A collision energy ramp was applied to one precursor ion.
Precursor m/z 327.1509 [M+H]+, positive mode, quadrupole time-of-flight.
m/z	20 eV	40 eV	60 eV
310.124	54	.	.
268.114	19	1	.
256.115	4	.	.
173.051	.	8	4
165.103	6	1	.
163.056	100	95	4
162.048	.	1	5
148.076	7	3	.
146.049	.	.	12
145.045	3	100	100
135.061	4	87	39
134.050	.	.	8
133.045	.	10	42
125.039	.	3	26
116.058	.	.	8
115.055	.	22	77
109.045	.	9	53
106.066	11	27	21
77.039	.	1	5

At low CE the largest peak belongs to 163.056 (C10H8FO+); by high CE, 145.045 (C10H6F+) is largest.
Fragments: 310.124 C19H17FNO2+; 268.114 C17H15FNO+; 163.056 C10H8FO+; 145.045 C10H6F+; 135.061 C9H8F+; 133.045 C9H6F+; 125.039 C10H5+; 115.055 C9H7+
Formula: C19H19FN2O2
Smiles: NC(=O)CCN(C(=O)C1CC1c1cccc(F)c1)c1ccccc1
Name: 3-{1-[2-(3-fluorophenyl)cyclopropyl]-N-phenylformamido}propanamide
